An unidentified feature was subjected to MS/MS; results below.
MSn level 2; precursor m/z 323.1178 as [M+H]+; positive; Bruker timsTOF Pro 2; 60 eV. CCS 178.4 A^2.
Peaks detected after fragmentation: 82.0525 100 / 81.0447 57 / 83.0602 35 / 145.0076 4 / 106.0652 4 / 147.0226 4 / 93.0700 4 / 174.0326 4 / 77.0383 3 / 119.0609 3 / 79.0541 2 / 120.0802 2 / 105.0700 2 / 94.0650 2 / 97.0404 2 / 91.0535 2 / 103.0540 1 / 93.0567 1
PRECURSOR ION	C14H19N4O3S+
FRAGMENTS	83.0602 C4H7N2+, 82.0525 C4H6N2+, 81.0447 C4H5N2+
FORMULA	C14H18N4O3S
SMILES	c1cc(CC)ccc1NC(=O)CNS(=O)(=O)c1cn(C)cn1
